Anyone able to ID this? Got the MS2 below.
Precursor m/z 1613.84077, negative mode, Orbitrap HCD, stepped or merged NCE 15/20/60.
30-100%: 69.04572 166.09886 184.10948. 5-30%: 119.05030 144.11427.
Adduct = [M+HCOO]-
Neutral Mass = 1568.8423
Precursor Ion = C81H114ClN18O15-
Fragments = 184.10948 C8H14N3O2-; 166.09886 C8H12N3O-; 69.04572 C3H5N2-
Formula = C80H113ClN18O13
Rdbe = 33
Class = Organic Polymers > Polypeptides
Groups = amide, phenol, alcohol, guanidine, benzene ring, pyridine, pyrrolidine
Smiles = CCNC(=NCCCCC(NC(=O)C(Cc1ccc(O)cc1)NC(=O)C(CO)NC(=O)C(Cc1cccnc1)NC(=O)C(Cc1ccc(Cl)cc1)NC(=O)C(Cc1ccc2ccccc2c1)NC(C)=O)C(=O)NC(CC(C)C)C(=O)NC(CCCCN=C(NCC)NCC)C(=O)N1CCCC1C(=O)NC(C)C(N)=O)NCC
Name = Ganirelix
